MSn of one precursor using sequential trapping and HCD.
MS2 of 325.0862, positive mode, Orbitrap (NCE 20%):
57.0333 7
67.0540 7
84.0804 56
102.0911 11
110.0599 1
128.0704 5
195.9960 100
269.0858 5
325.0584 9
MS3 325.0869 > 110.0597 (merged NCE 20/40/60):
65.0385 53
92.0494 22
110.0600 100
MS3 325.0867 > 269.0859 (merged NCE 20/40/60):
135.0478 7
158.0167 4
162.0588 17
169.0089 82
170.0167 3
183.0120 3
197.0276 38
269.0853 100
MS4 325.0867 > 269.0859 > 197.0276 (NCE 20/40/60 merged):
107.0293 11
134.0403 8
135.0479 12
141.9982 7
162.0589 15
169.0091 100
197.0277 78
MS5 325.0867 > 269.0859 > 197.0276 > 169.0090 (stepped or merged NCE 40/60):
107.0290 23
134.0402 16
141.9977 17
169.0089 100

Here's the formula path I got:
C14H15ClFN4O2+ -(C8H7ClFN3O)-> C6H8NO+
C14H15ClFN4O2+ -(CN2O)-> C13H15ClFN2O+
{"adduct": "[M+H]+", "formula": "C14H14ClFN4O2", "smiles": "CCC1(O)CN(C(=O)c2cn(-c3cccc(Cl)c3F)nn2)C1"}
